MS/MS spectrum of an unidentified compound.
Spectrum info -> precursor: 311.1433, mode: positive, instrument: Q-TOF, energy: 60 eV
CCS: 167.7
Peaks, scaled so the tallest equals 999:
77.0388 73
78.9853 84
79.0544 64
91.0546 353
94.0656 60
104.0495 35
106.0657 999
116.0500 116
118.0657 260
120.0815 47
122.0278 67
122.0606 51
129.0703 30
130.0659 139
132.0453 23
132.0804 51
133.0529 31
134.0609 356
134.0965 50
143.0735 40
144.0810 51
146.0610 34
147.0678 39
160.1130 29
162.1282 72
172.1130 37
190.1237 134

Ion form [M+H]+; neutral M computed as 311.1433 - 1.0073 = 310.1360.
formula_candidates=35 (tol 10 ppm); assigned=C15H22N2O3S; error=+2.9 ppm; rdbe=6
Main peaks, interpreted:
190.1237 C12H16NO+, loss of C3H7NO2S
134.0609 C8H8NO+, loss of C7H15NO2S
130.0659 C9H8N+, loss of C6H15NO3S
118.0657 C8H8N+, loss of C7H15NO3S
116.0500 C8H6N+, loss of C7H17NO3S
106.0657 C7H8N+, loss of C8H15NO3S
91.0546 C7H7+, loss of C8H16N2O3S; benzyl/tropylium
For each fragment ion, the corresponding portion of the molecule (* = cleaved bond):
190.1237 *C(=O)N1CCCCCc2ccccc21
91.0546 *Cc1ccccc1*
Solution: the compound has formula C15H22N2O3S and SMILES CN(CC(=O)N1CCCCCc2ccccc21)S(C)(=O)=O.
